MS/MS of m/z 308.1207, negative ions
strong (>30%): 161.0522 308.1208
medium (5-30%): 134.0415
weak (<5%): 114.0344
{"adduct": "[M-H]-", "neutral_mass": "309.1277", "candidate_formulas": "C18H16FN3O (+0.8 ppm), C11H24N3O3PS (+1.2 ppm), C16H21FNO2P (-4.6 ppm), C10H15N9O3 (-5.9 ppm), C12H21ClFN3O3 (+7.9 ppm); 32 CHNOPSFCl formulas within 10 ppm", "formula": "C18H16FN3O", "smiles": "O=C(CCCc1ccccn1)Nc1cnc2c(F)cccc2c1", "instrument": "Bruker timsTOF Pro 2", "collision_energy": "stepped 20/40/60 eV", "ccs": "176.9"}
